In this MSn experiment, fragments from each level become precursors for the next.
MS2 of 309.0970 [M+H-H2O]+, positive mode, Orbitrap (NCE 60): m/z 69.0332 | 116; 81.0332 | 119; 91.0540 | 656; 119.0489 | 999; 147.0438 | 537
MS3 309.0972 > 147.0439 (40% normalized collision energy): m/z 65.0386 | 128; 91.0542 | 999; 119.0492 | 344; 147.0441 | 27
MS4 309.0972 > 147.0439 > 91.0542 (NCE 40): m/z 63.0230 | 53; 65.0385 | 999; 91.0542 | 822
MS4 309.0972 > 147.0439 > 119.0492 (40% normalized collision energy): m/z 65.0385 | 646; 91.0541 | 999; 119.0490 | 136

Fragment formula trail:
C15H17O7+ -(C6H10O5)-> C9H7O2+ -(C2O2)-> C7H7+
C15H17O7+ -(C6H10O5)-> C9H7O2+ -(CO)-> C8H7O+
Which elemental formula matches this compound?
C15H18O8
What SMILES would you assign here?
O=C(C=Cc1ccccc1O)OC1OC(CO)C(O)C(O)C1O
